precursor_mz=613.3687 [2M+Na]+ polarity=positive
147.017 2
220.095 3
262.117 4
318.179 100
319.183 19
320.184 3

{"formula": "C15H25N3O3", "fragments": "318.179 C15H25N3NaO3+; 262.117 C11H17N3NaO3+", "smiles": "CC1CN(C(=O)CCc2nc(C(C)(C)C)no2)CC(C)O1", "instrument": "Bruker timsTOF Pro 2", "collision_energy": "stepped 20/40/60 eV", "ccs": "251.0"}
